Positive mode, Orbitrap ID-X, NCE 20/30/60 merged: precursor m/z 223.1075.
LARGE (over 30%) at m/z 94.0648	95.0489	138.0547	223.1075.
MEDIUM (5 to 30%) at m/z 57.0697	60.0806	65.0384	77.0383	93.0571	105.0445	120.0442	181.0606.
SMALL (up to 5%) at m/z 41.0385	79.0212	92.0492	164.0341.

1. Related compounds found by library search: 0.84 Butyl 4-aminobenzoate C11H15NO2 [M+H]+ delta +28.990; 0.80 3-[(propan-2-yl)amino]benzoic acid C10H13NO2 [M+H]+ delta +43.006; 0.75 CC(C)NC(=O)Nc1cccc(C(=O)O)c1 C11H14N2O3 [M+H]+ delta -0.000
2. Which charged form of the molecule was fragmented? [M+H]+
3. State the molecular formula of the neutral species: C11H14N2O3
4. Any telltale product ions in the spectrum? 77.0383 = phenyl
5. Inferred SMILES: c1(C(=O)O)ccc(NC(=O)NC(C)C)cc1
